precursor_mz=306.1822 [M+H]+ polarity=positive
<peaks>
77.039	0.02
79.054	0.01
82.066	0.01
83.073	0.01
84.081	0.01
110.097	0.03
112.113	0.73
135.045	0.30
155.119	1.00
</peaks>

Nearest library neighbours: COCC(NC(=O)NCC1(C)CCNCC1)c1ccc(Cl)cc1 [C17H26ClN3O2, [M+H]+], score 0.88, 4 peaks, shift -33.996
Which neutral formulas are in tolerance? C16H23N3O3 (+3.2 ppm), C11H23F4N3O2 (+7.5 ppm), C13H27N3O3S (-7.8 ppm), C21H23NO (-10.0 ppm); 17 CHNOPSFCl formulas within 10 ppm
Molecular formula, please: C16H23N3O3
Formula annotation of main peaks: 155.119 C8H15N2O+, 135.045 C8H7O2+, 112.113 C7H14N+, 110.097 C7H12N+
Structure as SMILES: CN1CCC(CNC(=O)NCc2cccc3c2OCO3)CC1
Instrument: Bruker timsTOF Pro 2
Collision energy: 40 eV
Collision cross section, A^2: 168.6
